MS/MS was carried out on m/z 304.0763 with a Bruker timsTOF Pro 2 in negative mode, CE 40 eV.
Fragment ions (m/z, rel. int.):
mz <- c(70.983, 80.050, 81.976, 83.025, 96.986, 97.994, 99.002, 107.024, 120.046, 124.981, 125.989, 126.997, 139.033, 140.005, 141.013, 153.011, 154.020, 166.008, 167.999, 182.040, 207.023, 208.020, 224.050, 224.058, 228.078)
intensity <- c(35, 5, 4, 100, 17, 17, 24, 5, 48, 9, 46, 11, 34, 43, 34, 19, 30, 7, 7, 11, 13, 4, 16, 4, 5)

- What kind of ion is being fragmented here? [M-H]-
- Identify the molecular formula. C14H15N3O3S
- What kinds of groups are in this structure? amide; furan; thiazole
- What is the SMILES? CC(=O)Nc1nc(C(=O)N(Cc2ccco2)C2CC2)cs1
- What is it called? N-cyclopropyl-2-acetamido-N-[(furan-2-yl)methyl]-1,3-thiazole-4-carboxamide
